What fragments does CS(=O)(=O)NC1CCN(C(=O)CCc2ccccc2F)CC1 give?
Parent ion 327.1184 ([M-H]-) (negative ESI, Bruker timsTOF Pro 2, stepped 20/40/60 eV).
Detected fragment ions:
# Major, > 30 %
177.0705 [C6H13N2O2S-]	327.1190 [C15H20FN2O3S-]
# Moderate, 5–30 %
93.9971 [CH4NO2S-]	162.0467 [C5H10N2O2S-]
# Minor, ≤ 5 %
63.9627 [O2S-]	78.9732 [HNO2S-]	78.9859 [CH3O2S-]	120.0126 [C3H6NO2S-]	144.0453 [C9H6NO-]	146.0611 [C9H8NO-]
